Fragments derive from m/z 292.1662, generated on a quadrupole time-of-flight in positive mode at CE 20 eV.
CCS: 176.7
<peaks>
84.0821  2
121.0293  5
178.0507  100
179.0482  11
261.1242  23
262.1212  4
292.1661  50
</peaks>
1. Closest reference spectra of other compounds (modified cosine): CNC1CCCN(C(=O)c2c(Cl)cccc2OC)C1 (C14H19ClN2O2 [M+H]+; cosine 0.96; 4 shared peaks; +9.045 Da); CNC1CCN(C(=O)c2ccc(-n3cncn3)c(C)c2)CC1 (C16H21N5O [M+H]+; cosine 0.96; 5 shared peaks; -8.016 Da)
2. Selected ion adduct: [M+H]+
3. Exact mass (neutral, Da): 291.1583
4. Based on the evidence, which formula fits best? C15H21N3O3
5. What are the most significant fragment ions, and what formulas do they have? 262.1212 C13H16N3O3+; 261.1242 C14H17N2O3+; 178.0507 C9H8NO3+; 121.0293 C7H5O2+
6. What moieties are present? amide, secondary amine, benzene ring, piperidine
7. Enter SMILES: c1cc(C(=O)N2CCCC(NC)C2)ccc1OCC(N)=O
